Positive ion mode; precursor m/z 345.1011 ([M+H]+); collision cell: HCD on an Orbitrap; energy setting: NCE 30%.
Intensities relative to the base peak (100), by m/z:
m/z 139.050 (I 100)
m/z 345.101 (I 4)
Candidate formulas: C15H18ClFN2O4 (-0.3 ppm), C16H16N4O3S (-1.4 ppm), C14H10F2N8O (-2.2 ppm); 45 CHNOPSFCl formulas within 5 ppm. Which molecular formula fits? C16H16N4O3S. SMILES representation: COc1cccc(-c2csc(NC(=O)c3cn(C)nc3OC)n2)c1.
